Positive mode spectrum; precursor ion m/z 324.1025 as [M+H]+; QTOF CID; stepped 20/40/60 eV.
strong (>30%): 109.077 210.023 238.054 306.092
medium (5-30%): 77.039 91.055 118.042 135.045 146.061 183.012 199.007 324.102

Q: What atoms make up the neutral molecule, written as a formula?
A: C14H17N3O4S
Q: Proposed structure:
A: Cc1cccc(S(=O)(=O)NCCCn2cccn2)c1C(=O)O
